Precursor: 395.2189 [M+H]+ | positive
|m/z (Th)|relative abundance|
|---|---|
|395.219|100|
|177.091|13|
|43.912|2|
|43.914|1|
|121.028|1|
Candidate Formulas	C21H26N6O2 (-0.3 ppm), C20H36ClFO2S (+1.9 ppm), C16H29F3N6S (-2.6 ppm); 36 CHNOPSFCl formulas within 5 ppm
Formula	C21H26N6O2
Precursor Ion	C21H27N6O2+
Smiles	CCCCOc1ccc(C(=O)NCCNc2cc(-n3ccnc3C)ncn2)cc1
Instrument	Orbitrap ID-X
Collision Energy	NCE 20
